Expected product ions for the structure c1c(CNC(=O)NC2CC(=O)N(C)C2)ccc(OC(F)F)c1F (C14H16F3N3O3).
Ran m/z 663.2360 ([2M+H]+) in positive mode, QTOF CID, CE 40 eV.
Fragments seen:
tall (>30%): 332.122 [C14H17F3N3O3+] 98.060 [C5H8NO+] 115.087 [C5H11N2O+]
CCS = 226.7
